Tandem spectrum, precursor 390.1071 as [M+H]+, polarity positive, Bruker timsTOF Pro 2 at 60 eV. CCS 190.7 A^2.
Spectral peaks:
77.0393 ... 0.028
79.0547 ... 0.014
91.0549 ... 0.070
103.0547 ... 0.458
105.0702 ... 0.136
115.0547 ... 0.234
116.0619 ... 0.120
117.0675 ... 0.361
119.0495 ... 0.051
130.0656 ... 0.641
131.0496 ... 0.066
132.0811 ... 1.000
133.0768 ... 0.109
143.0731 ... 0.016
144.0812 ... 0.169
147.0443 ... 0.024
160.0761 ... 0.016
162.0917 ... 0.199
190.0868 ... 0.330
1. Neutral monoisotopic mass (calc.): 389.0987
2. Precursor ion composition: C19H15F3N3O3+
3. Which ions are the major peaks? 190.0868 C11H12NO2+; 162.0917 C10H12NO+; 144.0812 C10H10N+; 132.0811 C9H10N+; 130.0656 C9H8N+; 115.0547 C9H7+; 105.0702 C8H9+; 103.0547 C8H7+
4. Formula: C19H14F3N3O3
5. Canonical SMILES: O=C(O)C1CN(Cc2nc(-c3cc(F)c(F)c(F)c3)no2)Cc2ccccc21
